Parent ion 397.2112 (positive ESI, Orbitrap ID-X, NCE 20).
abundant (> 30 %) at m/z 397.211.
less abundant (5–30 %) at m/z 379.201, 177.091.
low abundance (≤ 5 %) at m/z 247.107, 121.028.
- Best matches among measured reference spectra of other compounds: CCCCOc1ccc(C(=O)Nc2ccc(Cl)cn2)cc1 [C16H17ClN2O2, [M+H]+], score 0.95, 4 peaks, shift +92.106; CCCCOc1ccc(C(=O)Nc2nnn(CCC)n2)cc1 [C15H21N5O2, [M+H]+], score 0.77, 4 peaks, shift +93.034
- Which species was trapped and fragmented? [M+H]+
- Candidate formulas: C21H30F2N2OS (-1.9 ppm), C22H31F2O2P (+2.4 ppm), C23H28N2O4 (-2.5 ppm), C17H33ClN2O6 (+3.1 ppm), C23H34ClFS (-3.7 ppm); 39 CHNOPSFCl formulas within 5 ppm
- From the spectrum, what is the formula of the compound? C23H28N2O4
- Looking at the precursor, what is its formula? C23H29N2O4+
- Identify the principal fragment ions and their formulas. 379.201 C23H27N2O3+, 247.107 C13H15N2O3+, 177.091 C11H13O2+
- Which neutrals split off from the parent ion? H2O (water) to 379.201
- Assigned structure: CCCCOc1ccc(C(=O)Nc2ccc(OC)c(N3CCCCC3=O)c2)cc1
